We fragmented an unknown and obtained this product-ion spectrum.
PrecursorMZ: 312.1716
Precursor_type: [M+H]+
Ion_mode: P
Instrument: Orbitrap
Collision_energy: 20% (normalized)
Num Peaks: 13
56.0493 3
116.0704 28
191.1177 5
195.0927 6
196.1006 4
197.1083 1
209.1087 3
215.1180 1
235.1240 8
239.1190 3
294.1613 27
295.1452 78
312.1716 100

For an [M+H]+ ion, the uncharged species has mass 312.1716 - 1.0073 = 311.1643 Da.
Mass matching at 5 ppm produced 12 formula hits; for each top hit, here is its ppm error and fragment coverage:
C15H22FN3O3 -0.6 ppm, 99%
C16H26NO3P -2.3 ppm, 92%
C8H22FN9OS -2.8 ppm, 70%
C17H26ClNO2 -2.8 ppm, 85%
For C15H22FN3O3, m/z 191.1177 corresponds to C11H15N2O+; C16H26NO3P offers no such fragment.
Since C15H22FN3O3 explains more fragment intensity than any rival, it was chosen (-0.6 ppm, RDBE 6).
Which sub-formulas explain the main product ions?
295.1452 C15H20FN2O3+, loss of ammonia (H3N)
294.1613 C15H21FN3O2+, loss of water (H2O)
235.1240 C13H16FN2O+, loss of C2H7NO2
195.0927 C10H12FN2O+, loss of C5H11NO2
116.0704 C5H10NO2+, loss of C10H13FN2O
Substructures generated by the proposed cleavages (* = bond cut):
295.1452 *CC(O)CN(C(C)=O)c1ccc(N2CCOCC2)c(F)c1
294.1613 *C(CN)CN(C(C)=O)c1ccc(N2CCOCC2)c(F)c1
195.0927 *N(*)c1ccc(N2CCOCC2)c(F)c1
116.0704 *CC(O)CN(*)C(C)=O
Compound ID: BL6BV7F8EG; molecular formula C15H22FN3O3; SMILES CC(=O)N(CC(O)CN)c1ccc(N2CCOCC2)c(F)c1
